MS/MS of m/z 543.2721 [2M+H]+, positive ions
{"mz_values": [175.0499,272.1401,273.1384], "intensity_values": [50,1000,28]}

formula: C15H17N3O2
smiles: O=C(c1cccc2[nH]c(CO)nc12)N1CC2CCC1C2
instrument: Bruker timsTOF Pro 2
collision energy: 40 eV
ccs: 226.8
